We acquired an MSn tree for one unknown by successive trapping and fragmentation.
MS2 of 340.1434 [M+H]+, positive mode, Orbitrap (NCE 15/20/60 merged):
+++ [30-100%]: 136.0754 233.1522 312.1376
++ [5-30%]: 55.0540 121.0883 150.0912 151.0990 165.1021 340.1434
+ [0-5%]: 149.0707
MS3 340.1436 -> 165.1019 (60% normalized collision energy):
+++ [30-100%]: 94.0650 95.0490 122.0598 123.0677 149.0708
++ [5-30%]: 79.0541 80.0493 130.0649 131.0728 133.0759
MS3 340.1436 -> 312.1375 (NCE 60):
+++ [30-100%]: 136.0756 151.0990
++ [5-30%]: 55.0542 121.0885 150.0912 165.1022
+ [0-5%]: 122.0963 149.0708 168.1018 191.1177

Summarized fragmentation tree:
C14H22N5O3S+ -(N2)-> C14H22N3O3S+
Formula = C14H21N5O3S
Smiles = COc1c(C)cnc(Cn2nnc(C(C)(C)S(C)(=O)=O)n2)c1C
